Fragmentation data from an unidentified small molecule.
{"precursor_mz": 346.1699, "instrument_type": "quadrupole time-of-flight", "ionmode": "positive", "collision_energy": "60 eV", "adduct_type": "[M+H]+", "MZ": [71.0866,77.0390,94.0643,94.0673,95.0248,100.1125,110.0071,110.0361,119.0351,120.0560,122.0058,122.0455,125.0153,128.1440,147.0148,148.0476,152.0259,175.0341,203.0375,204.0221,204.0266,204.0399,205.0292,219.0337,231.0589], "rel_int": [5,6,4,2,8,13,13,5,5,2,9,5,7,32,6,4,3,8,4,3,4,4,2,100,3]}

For [M+H]+ the neutral molecule weighs 346.1699 - 1.0073 = 345.1626.
formula_candidates=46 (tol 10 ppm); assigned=C17H23N5OS; error=+0.8 ppm; rdbe=9
Here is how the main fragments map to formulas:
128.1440 C8H18N+, loss of C9H6N4OS
119.0351 C5H3N4+, loss of C12H21NOS
100.1125 C6H14N+, loss of C11H10N4OS
71.0866 C5H11+, loss of C12H13N5OS
Final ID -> CC(C)(C)CN(CCCO)c1ccc2nnc(-c3ccsc3)n2n1 | C17H23N5OS
